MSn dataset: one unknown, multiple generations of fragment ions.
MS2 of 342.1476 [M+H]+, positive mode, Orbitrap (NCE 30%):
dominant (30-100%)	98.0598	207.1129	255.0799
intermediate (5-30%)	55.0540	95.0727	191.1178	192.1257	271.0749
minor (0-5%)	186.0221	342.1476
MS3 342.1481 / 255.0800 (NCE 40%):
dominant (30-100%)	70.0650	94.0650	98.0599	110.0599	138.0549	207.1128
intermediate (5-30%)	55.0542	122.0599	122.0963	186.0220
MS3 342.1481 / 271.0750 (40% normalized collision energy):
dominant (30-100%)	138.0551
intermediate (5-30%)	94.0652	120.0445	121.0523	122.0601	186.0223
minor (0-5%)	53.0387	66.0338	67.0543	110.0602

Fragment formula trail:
C15H24N3O4S+, minus C4H9NO gives C11H15N2O3S+
C15H24N3O4S+, minus C4H9N gives C11H15N2O4S+
1. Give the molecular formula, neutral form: C15H23N3O4S
2. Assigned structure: Cc1c(S(=O)(=O)N2CCOCC2)cc(C(=O)N2CCCC2)n1C
3. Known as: 4-{[1,2-DIMETHYL-5-(PYRROLIDINE-1-CARBONYL)-1H-PYRROL-3-YL]SULFONYL}MORPHOLINE
